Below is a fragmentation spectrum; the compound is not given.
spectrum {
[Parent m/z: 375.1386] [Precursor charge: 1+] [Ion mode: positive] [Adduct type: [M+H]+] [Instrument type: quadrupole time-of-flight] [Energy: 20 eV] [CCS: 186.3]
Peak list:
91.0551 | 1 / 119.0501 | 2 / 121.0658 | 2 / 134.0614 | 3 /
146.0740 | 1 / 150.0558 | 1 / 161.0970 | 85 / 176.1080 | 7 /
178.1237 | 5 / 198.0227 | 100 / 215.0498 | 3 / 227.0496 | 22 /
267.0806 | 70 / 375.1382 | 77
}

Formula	C19H22N2O4S
Smiles	COc1ccccc1C1CCN(S(=O)(=O)c2ccc(NC(C)=O)cc2)C1
